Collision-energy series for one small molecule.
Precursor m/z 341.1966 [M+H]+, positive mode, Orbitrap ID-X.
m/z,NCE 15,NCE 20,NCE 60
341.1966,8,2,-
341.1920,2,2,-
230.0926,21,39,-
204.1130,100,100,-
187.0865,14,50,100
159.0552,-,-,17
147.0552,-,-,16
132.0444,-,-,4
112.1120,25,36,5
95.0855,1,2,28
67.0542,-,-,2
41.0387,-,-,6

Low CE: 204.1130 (C11H14N3O+) most intense. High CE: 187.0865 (C11H11N2O+) most intense.
FORMULA: C19H24N4O2
SMILES: CC(Cn1ncc2ccccc2c1=O)NC(=O)NC1CC2CCC1C2
